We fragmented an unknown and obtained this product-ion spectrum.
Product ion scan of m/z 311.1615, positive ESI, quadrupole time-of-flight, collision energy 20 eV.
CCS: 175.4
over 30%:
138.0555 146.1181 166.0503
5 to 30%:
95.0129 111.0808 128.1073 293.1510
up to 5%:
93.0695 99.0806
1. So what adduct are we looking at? [M+H]+
2. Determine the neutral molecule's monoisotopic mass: 310.1529
3. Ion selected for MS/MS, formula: C15H23N2O5+
4. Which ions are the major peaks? 293.1510 C15H21N2O4+; 166.0503 C8H8NO3+; 146.1181 C7H16NO2+; 138.0555 C7H8NO2+; 128.1073 C7H14NO+; 111.0808 C7H11O+; 95.0129 C5H3O2+; 93.0695 C7H9+
5. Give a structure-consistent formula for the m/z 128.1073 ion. C7H14NO+
6. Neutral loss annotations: H2O (water) to 293.1510
7. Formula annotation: C15H22N2O5
8. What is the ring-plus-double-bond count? 6
9. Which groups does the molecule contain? carboxylic acid; amide; furan
10. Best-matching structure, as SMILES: CC(C)CC(CNC(=O)C(C)NC(=O)c1ccco1)C(=O)O
